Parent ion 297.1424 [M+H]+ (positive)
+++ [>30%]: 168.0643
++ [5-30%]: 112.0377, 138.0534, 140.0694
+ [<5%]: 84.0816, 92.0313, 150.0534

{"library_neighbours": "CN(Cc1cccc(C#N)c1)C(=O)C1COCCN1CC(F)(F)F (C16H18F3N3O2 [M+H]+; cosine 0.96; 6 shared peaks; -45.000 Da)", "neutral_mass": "296.1348", "formula": "C12H19F3N2O3", "smiles": "CC1(O)CCN(C(=O)C2COCCN2CC(F)(F)F)C1", "instrument": "Bruker timsTOF Pro 2", "collision_energy": "40 eV", "ccs": "159.1"}
